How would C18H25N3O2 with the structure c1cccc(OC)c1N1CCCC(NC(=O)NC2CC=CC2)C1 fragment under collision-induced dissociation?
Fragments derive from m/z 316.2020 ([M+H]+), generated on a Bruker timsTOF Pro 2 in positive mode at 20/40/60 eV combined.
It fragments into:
  130.066(12)
  134.060(9)
  146.060(9)
  147.068(14)
  159.105(9)
  160.076(14)
  162.092(29)
  174.092(23)
  190.123(100)
  207.150(34)
  233.129(47)
  316.202(45)
Ion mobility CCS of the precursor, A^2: 177.2
